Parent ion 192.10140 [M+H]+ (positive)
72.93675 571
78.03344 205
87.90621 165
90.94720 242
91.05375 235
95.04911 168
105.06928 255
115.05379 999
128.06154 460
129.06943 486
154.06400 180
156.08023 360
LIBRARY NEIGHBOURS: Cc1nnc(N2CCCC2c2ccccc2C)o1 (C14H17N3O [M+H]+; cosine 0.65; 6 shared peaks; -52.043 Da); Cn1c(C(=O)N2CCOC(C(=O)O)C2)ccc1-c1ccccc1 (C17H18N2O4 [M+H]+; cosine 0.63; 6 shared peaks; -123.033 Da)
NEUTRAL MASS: 191.0946
FORMULA: C11H13NO2
NEUTRAL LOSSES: H4O2 (two waters) to 156.08023
DIAGNOSTIC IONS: 91.05375 = benzyl/tropylium
CLASS: Organic acids and derivatives / Carboxylic acids and derivatives
GROUPS: carboxylic acid; secondary amine; benzene ring
SMILES: CNC1(C(=O)O)CCc2ccccc21
NAME: 1-(methylamino)-2,3-dihydro-1H-indene-1-carboxylic acid
INSTRUMENT: Orbitrap ID-X
COLLISION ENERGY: NCE 60
